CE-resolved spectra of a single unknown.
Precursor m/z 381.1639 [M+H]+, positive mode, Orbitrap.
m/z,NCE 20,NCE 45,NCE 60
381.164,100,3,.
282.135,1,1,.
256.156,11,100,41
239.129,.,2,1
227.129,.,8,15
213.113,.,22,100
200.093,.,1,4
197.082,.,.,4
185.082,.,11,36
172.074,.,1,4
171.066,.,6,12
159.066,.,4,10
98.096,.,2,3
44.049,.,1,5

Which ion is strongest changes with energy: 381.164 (C17H20F3N6O+) at the low end, 213.113 (C12H13N4+) at the high end.
formula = C17H19F3N6O
name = Upadacitinib
smiles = CCC1CN(C(=O)NCC(F)(F)F)CC1c1cnc2cnc3[nH]ccc3n12
